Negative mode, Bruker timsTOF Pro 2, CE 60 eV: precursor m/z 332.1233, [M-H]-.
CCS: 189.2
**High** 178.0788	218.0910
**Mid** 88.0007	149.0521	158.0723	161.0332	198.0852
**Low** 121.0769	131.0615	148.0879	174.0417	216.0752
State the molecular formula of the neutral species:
C14H18F3N3O3
Structure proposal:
O=C(OC1CCOC1)N1CCC(c2ncc(C(F)(F)F)[nH]2)CC1
